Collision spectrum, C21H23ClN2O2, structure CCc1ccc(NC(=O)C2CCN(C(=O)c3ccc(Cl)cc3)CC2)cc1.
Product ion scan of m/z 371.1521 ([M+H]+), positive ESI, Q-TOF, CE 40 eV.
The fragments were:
Ion m/z | abundance | label
111.0005 | 12 | C6H4Cl+
138.9957 | 100 | C7H4ClO+
172.1134 | 2 | C12H14N+
222.0693 | 8 | C12H13ClNO+
